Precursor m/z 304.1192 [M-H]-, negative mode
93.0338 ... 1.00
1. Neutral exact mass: 305.1263
2. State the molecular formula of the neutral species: C16H19NO5
3. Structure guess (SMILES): O=C(O)C1CN(C(=O)c2ccccc2OCC2CC2)CCO1
4. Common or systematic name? 4-[2-(cyclopropylmethoxy)benzoyl]morpholine-2-carboxylic acid
5. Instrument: Bruker timsTOF Pro 2
6. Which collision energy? 60 eV
7. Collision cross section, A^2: 180.2
